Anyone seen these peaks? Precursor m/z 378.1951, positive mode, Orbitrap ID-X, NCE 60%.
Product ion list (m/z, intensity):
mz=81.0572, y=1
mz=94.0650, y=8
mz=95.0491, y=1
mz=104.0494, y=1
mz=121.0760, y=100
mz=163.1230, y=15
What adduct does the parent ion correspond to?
[M+NH4]+
Predicted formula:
C18H24N4O2S
Tentative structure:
CC(C)(c1ccccc1)c1nnc(NC(=O)N2CCCC(CO)C2)s1
